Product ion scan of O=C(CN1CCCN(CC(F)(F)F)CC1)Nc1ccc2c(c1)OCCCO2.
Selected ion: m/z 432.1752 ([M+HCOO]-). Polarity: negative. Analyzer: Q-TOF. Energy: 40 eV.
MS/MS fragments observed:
strong (>30%): 386.1703 366.1636 205.0759
medium (5-30%): 356.1597 342.1427 247.1112 192.0666 190.0527
